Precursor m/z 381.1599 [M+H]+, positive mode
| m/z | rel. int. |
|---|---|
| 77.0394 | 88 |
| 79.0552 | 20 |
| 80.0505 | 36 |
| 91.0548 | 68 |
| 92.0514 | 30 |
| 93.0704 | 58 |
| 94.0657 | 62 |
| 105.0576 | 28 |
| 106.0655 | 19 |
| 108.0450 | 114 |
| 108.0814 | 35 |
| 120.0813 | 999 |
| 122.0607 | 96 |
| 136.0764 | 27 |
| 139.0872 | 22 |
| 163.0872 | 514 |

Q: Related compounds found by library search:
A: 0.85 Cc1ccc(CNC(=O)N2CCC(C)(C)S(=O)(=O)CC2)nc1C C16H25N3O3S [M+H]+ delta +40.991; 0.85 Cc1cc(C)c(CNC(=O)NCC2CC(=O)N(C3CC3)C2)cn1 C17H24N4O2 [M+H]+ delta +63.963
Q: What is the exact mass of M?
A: 380.1518
Q: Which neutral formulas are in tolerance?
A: C17H24N4O4S (+2.1 ppm), C17H24F4N2OS (-5.1 ppm), C15H29F4O2PS (-9.4 ppm); 104 CHNOPSFCl formulas within 10 ppm
Q: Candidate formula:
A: C17H24N4O4S
Q: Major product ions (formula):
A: 163.0872 C9H11N2O+, 120.0813 C8H10N+, 108.0450 C6H6NO+
Q: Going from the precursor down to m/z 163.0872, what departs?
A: C8H14N2O3S
Q: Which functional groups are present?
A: amide, sulfone, urea, pyridine
Q: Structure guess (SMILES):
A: O=C(NCc1cnc(C)cc1C)N1CC2(C1)C(C(=O)NC)CCS2(=O)=O
Q: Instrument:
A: Bruker timsTOF Pro 2
Q: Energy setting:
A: 60 eV
Q: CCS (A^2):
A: 185.2
